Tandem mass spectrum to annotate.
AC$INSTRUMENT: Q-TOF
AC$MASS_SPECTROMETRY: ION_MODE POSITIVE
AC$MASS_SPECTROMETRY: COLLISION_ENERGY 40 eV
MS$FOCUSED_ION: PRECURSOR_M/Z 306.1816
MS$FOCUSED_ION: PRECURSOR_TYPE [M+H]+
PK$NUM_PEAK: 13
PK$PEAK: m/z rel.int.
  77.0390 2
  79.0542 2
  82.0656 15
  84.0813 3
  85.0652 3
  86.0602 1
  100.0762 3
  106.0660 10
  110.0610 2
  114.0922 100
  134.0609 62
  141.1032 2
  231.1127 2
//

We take [M+H]+, so the intact neutral weighs 306.1816 - 1.0073 = 305.1743 Da.
10 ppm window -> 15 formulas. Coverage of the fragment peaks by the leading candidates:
C9H23N9OS -1.0 ppm, 68%
C16H23N3O3 +1.3 ppm, 98%
C10H24N7O2P +4.6 ppm, 69%
C9H20FN9O2 +6.3 ppm, 70%
C14H22F3N3O +9.3 ppm, 70%
Best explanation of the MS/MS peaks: C16H23N3O3 (+1.3 ppm, RDBE 7).
Main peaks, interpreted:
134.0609 C8H8NO+, loss of C8H16N2O2
114.0922 C6H12NO+, loss of C10H12N2O2
106.0660 C7H8N+, loss of C9H16N2O3
82.0656 C5H8N+, loss of C11H16N2O3
Substructure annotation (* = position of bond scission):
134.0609 *C(=O)Cc1ccc(C)nc1
114.0922 *N1CCCC1(*)COC
106.0660 *Cc1ccc(C)nc1
Our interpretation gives 2-(methoxymethyl)-N-methyl-1-[2-(6-methylpyridin-3-yl)acetyl]pyrrolidine-2-carboxamide (C16H23N3O3): CNC(=O)C1(COC)CCCN1C(=O)Cc1ccc(C)nc1
